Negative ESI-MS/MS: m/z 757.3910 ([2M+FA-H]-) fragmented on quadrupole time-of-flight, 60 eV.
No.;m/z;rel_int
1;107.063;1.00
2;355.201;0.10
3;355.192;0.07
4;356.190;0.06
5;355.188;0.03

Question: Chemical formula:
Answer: C18H24N6O2
Question: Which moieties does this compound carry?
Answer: urea; pyridine; piperidine
Question: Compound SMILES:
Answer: CCn1ccnc(N2CCC(NC(=O)Nc3ccnc(C)c3)CC2)c1=O
Question: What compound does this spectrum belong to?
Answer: 3-[1-(4-ethyl-3-oxo-3,4-dihydropyrazin-2-yl)piperidin-4-yl]-1-(2-methylpyridin-4-yl)urea
